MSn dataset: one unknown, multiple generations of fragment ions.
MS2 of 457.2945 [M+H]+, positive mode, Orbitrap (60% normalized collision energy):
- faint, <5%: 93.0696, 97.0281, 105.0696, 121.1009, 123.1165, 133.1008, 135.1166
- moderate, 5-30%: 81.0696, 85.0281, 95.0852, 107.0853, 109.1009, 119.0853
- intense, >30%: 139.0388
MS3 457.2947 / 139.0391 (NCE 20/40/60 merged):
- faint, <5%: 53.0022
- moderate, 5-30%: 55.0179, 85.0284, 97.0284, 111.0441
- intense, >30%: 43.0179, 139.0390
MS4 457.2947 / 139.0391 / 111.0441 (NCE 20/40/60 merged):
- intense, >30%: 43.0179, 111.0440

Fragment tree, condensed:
C28H41O5+, minus C21H34O2 gives C7H7O3+, minus CO gives C6H7O2+
{"formula": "C28H40O5", "class": "Organoheterocyclic compounds / Naphthopyrans", "smiles": "CC(=O)OC1CCC2(C)C(CCC3(C)C4Cc5c(oc(C)cc5=O)OC4(C)CCC32)C1(C)C", "name": "Chevalone C"}
